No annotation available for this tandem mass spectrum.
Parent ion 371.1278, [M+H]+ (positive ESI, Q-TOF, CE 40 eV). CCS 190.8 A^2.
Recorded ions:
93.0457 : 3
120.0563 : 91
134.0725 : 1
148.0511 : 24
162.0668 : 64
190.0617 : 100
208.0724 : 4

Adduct [M+H]+ -> M = 371.1278 - 1.0073 = 370.1205 Da
Taking C19H19ClN4O2 from the 120 candidates at 10 ppm (+2.4 ppm error, RDBE 12).
Explained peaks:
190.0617 C9H8N3O2+, loss of C10H12ClN
162.0668 C8H8N3O+, loss of C11H12ClNO
148.0511 C7H6N3O+, loss of C12H14ClNO
120.0563 C6H6N3+, loss of C13H14ClNO2
Putative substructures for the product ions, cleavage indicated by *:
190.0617 *C(=O)c1nc(-c2cnn(C)c2)oc1C
162.0668 *c1nc(-c2cnn(C)c2)oc1C
Final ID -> Cc1oc(-c2cnn(C)c2)nc1C(=O)N1CC(C)(C)c2c(Cl)cccc21 | C19H19ClN4O2
